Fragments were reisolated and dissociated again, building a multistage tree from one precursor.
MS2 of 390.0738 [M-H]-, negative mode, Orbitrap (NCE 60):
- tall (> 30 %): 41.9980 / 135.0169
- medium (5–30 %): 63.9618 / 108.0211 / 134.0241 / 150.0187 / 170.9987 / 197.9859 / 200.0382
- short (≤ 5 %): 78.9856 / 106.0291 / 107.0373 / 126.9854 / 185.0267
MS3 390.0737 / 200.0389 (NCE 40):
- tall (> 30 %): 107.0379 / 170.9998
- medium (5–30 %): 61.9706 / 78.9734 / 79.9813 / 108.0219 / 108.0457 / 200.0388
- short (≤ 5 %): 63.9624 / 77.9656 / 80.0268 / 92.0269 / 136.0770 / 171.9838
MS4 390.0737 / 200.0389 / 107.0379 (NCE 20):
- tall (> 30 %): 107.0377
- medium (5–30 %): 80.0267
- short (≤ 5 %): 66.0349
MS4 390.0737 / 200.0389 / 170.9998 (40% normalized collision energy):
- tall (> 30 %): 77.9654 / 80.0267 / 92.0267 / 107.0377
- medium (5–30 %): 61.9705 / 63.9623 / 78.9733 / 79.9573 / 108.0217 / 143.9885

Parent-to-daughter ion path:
C15H15F3N3O4S-, minus C7H5F3N2O gives C8H10NO3S-, minus C2H5O2S gives C6H5NO-
C15H15F3N3O4S-, minus C7H5F3N2O gives C8H10NO3S-, minus C2H5 gives C6H5NO3S-
1. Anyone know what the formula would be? C15H16F3N3O4S
2. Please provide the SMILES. C(F)(F)(F)c1ccn(C(C)C(=O)NS(=O)(=O)c2cccc(OCC)c2)n1
